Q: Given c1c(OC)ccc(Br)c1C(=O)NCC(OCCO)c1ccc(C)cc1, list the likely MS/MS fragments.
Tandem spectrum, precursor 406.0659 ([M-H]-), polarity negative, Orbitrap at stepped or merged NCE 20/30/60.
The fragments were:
strong (>30%): 41.998 78.918 227.967
medium (5-30%): 406.068
